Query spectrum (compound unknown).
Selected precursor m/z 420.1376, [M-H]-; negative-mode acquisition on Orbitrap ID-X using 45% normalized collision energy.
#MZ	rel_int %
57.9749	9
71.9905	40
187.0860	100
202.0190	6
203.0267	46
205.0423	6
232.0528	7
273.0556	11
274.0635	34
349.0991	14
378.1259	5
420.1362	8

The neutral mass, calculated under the [M-H]- assumption, is 420.1376 + 1.0073 = 421.1449 Da.
89 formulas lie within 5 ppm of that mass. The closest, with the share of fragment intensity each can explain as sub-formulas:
C17H24N7O2PS -0.2 ppm, 100%
C18H23F4N3O2S +0.4 ppm, 95%
C18H24ClN7OS -0.7 ppm, 100%
C23H23N3O3S -2.7 ppm, 100%
Fragment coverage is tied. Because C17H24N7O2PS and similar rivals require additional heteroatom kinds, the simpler C23H23N3O3S is chosen (-2.7 ppm; RDBE 14).
Sub-formulas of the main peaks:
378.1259 C21H20N3O2S-, loss of C2H2O
202.0190 C10H6N2OS-, loss of C13H16NO2
Fragment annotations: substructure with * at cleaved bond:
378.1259 *Oc1ccc(-c2csc(NC(=O)CCc3ccc(C)cc3)n2)cc1N(*)CC
Can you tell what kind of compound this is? Benzoxazines / Benzoxazinones
Confirmed: CCN1C(=O)COc2ccc(-c3csc(NC(=O)CCc4ccc(C)cc4)n3)cc21 (C23H23N3O3S).
